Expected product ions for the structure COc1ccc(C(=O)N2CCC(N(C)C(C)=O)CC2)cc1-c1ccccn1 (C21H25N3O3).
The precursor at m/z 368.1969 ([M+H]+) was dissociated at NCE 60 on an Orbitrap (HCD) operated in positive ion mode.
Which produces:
154.0653 ... 5 <C11H8N+>
155.0732 ... 3 <C11H9N+>
156.0809 ... 9 <C11H10N+>
166.0654 ... 3 <C12H8N+>
169.0524 ... 100 <C11H7NO+>
184.0760 ... 64 <C12H10NO+>
212.0710 ... 68 <C13H10NO2+>
